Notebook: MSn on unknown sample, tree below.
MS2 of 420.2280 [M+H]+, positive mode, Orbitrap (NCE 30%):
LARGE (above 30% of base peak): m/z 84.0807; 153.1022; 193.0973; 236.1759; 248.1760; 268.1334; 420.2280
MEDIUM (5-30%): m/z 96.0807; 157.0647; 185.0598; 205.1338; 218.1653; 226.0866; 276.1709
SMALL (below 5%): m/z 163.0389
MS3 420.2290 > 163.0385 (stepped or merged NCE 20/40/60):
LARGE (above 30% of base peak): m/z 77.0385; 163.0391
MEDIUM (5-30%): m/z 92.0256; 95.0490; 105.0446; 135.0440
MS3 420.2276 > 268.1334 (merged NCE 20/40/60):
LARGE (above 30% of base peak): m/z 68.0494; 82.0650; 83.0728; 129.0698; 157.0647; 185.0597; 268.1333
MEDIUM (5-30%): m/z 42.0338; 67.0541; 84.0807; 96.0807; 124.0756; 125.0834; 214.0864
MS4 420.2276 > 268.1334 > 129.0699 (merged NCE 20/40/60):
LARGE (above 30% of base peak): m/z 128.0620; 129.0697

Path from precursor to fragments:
C25H30N3O3+ -(C8H12N2O)-> C17H18NO2+ -(C7H9NO2)-> C10H9+
Formula: C25H29N3O3
Smiles: N1(C(=O)COc2ccc3ccccc3c2)CCC(n2nc(C(C)(C)C)ccc2=O)CC1
